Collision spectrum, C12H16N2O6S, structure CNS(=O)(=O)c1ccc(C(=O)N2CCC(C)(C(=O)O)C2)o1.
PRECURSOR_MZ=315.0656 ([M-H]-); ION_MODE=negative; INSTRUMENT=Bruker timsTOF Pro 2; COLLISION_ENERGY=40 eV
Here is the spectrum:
peaks <- data.frame(mz = c(63.9631, 81.0220, 93.9971, 96.0455, 110.0246, 112.0396, 144.9836, 192.0896),
  intensity = c(15.7, 100.0, 32.6, 34.6, 14.4, 17.0, 21.6, 17.6))
Ion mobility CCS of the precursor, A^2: 162.9
